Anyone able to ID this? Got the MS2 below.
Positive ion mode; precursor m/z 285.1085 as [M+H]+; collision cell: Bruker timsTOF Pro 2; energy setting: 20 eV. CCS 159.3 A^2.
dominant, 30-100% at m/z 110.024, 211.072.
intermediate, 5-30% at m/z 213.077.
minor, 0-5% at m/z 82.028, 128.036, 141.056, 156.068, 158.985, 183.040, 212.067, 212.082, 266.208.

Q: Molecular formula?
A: C12H16N2O6
Q: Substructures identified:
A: ester; amide
Q: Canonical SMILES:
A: CCOC(=O)C(NC(=O)c1cc(C)no1)C(=O)OCC
